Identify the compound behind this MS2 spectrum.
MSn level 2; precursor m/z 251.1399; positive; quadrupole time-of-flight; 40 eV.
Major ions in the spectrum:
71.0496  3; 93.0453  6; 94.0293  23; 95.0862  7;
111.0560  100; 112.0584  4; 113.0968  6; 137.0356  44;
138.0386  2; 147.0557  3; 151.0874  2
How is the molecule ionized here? [M+H]+
Which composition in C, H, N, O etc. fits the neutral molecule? C13H18N2O3
Which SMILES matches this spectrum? CCC1OCCCC1C(=O)Nc1ncccc1O
